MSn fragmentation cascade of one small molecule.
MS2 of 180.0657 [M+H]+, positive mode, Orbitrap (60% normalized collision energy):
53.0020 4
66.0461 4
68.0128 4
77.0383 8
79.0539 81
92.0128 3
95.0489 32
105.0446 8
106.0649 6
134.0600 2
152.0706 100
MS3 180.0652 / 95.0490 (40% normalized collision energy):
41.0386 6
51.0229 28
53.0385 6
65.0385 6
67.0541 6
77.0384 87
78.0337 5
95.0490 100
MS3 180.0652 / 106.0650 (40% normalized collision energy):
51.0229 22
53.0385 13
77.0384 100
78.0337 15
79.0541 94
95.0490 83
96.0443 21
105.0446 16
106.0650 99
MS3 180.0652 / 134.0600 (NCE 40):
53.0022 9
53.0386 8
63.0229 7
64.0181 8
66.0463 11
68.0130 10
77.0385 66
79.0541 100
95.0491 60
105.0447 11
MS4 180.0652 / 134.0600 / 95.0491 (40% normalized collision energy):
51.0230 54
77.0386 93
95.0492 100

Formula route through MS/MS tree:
C9H10NO3+, minus C2H2O3 gives C7H8N+
C9H10NO3+, minus CH2O2 gives C8H8NO+, minus C2HN gives C6H7O+
formula	C9H9NO3
smiles	O=C(O)c1cc2c(cn1)OCCC2
